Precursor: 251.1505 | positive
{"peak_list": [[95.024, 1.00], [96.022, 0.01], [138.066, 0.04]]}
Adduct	[M+H]+
Neutral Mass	250.1430
Formula	C12H18N4O2
Groups	amide, lactam, piperazine, pyrazole
Smiles	CC(C)CC1C(=O)NCCN1C(=O)c1cn[nH]c1
Name	3-(2-methylpropyl)-4-(1H-pyrazole-4-carbonyl)piperazin-2-one
Instrument	Bruker timsTOF Pro 2
Collision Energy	60 eV
Ccs	159.3
